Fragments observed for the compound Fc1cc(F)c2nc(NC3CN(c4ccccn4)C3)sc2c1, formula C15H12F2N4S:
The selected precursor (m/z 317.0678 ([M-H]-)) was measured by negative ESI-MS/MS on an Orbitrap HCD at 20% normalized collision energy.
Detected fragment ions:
93.0449:8[C5H5N2-] 184.0024:7[C8H4F2NS-] 184.9976:13[C7H3F2N2S-] 211.0131:68[C9H5F2N2S-] 317.0657:100[C15H11F2N4S-]
